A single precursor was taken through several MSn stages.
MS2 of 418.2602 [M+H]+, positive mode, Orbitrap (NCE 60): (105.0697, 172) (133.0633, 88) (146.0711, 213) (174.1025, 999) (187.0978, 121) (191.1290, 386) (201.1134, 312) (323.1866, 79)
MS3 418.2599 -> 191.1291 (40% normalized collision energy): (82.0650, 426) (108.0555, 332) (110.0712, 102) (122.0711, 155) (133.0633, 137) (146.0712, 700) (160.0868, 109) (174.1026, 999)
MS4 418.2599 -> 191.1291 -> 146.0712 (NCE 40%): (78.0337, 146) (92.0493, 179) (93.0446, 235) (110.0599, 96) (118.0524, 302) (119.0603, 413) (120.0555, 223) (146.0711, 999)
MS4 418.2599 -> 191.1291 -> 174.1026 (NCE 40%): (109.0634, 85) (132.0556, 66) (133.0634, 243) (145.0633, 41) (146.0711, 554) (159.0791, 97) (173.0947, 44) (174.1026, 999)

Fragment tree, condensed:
C25H32N5O+ -(C15H17NO)-> C10H15N4+ -(C2H7N)-> C8H8N3+
C25H32N5O+ -(C15H17NO)-> C10H15N4+ -(H3N)-> C10H12N3+
- Formula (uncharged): C25H31N5O
- Name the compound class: Organoheterocyclic compounds > Piperidines
- Inferred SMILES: O=C(CCc1ccccc1)N1CCCC2(C1)Nc1cccnc1N=C2NC1CCCC1
